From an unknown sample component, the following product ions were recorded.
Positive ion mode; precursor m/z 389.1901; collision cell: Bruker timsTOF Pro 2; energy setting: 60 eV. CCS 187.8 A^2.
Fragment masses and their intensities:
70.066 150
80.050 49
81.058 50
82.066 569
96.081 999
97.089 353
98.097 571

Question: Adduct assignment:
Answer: [M+H]+
Question: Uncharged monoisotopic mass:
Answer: 388.1821
Question: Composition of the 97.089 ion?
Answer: C6H11N+
Question: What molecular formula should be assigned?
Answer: C21H28N2O3S
Question: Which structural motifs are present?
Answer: methoxy; tertiary amine; aniline nitrogen; sulfonamide; benzene ring; piperidine
Question: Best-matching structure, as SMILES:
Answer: COc1c(C)cc(C)cc1S(=O)(=O)N(c1ccccc1)C1CCN(C)CC1
Question: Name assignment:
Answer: 2-methoxy-3,5-dimethyl-N-(1-methylpiperidin-4-yl)-N-phenylbenzene-1-sulfonamide
